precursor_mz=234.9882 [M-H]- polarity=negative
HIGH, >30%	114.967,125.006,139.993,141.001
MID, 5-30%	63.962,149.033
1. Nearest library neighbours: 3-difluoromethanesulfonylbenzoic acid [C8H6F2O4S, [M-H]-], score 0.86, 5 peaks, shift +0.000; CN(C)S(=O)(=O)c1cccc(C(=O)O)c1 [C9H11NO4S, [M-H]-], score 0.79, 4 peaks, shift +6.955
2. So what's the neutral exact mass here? 235.9955
3. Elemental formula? C8H6F2O4S
4. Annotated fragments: 114.967 CHF2O2S-; 63.962 O2S-
5. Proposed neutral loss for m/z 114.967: C7H4O2
6. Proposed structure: O=C(O)c1ccc(S(=O)(=O)C(F)F)cc1
7. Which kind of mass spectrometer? Orbitrap ID-X
8. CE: NCE 30%
